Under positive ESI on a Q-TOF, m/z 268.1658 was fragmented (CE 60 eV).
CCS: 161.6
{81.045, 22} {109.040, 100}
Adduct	[M+H]+
Formula	C13H21N3O3
Groups	amide; methoxy; morpholine; imidazole
Smiles	COCC1CN(C(=O)c2cn(C)cn2)CC(C)(C)O1
